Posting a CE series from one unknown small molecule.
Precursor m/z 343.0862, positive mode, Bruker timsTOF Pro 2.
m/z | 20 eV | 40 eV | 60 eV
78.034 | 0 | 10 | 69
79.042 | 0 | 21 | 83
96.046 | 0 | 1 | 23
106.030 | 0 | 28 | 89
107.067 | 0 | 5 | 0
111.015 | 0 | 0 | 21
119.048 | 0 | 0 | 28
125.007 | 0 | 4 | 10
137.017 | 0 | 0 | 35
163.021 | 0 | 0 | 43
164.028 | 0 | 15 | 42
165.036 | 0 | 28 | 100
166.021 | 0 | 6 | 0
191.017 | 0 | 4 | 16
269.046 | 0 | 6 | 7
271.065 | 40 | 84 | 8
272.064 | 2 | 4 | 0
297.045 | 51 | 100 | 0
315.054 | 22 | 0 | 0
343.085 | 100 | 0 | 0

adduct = [M+H]+
fragments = 315.054 C14H11N4O3S+, 297.045 C14H9N4O2S+, 271.065 C13H11N4OS+, 164.028 C7H6N3S+, 106.030 C6H4NO+, 79.042 C5H5N+, 78.034 C5H4N+
formula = C16H14N4O3S
name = ethyl N-[6-(pyridine-4-amido)-1,3-benzothiazol-2-yl]carbamate
smiles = CCOC(=O)Nc1nc2ccc(NC(=O)c3ccncc3)cc2s1
